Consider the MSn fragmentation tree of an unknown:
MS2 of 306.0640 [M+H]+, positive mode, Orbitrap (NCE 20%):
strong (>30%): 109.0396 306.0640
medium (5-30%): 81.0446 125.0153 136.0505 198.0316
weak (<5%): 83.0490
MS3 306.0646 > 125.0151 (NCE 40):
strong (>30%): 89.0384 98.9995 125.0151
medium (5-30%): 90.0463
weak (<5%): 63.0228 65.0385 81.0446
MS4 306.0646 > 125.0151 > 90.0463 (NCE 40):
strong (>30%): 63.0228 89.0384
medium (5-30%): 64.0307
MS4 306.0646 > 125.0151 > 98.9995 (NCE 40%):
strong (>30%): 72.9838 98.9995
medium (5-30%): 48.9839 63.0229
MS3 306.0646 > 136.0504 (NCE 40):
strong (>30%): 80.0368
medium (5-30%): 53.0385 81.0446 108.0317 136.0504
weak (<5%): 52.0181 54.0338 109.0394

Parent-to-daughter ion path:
C14H13ClN3O3+ -(C7H7N3O3)-> C7H6Cl+ -(Cl)-> C7H6+
C14H13ClN3O3+ -(C7H7N3O3)-> C7H6Cl+ -(C2H2)-> C5H4Cl+
C14H13ClN3O3+ -(C8H7ClO2)-> C6H6N3O+
formula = C14H12ClN3O3
smiles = O=C(O)CN(Cc1ccc(Cl)cc1)C(=O)c1ccnnc1
